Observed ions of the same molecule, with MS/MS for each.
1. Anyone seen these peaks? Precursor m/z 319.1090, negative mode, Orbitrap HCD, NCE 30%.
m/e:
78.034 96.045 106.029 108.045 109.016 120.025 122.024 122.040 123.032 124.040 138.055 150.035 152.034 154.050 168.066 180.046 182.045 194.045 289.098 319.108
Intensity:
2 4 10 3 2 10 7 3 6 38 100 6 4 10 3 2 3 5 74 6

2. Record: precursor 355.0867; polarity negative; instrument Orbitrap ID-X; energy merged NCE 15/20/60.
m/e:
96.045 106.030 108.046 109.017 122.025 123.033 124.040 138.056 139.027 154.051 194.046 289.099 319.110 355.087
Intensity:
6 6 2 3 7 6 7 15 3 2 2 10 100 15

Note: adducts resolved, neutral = 320.1163 from 319.1090 as [M-H]-, 320.1173 from 355.0867 as [M+Cl]-.
Give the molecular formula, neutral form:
C16H17FN2O4
For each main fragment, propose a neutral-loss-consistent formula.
from the [M-H]- precursor, 289.098 C15H14FN2O3-, 154.050 C7H8NO3-, 138.055 C7H8NO2-, 124.040 C6H6NO2-, 106.029 C6H4NO-
2D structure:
COc1cn(CC(=O)NCc2ccc(F)cc2)c(CO)cc1=O
